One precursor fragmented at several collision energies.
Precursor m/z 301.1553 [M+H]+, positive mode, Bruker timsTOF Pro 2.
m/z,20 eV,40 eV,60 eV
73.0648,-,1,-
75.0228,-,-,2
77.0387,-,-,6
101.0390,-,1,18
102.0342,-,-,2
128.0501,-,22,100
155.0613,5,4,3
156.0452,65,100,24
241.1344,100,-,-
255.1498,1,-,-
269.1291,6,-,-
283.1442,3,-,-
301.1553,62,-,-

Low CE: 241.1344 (C15H17N2O+) most intense. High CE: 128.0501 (C9H6N+) most intense.
Assign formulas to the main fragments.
241.1344 C15H17N2O+, 156.0452 C10H6NO+, 128.0501 C9H6N+
Which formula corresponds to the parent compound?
C17H20N2O3
Proposed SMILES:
COC(=O)C(NC(=O)c1cccc2cccnc12)C(C)(C)C
